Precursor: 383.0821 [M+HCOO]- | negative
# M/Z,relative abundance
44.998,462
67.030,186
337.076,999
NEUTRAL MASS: 338.0837
CANDIDATE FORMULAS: C17H14N4O2S (+0.4 ppm), C12H17F2N2O5P (-1.2 ppm), C13H20Cl2F4O (+3.4 ppm); 48 CHNOPSFCl formulas within 5 ppm
FORMULA: C17H14N4O2S
NEUTRAL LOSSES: CH2O2 (formic acid from the adduct) to 337.076
SMILES: O=C(NCC(c1ccco1)n1cccn1)c1ccc2ncsc2c1
INSTRUMENT: Orbitrap ID-X
COLLISION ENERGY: NCE 20
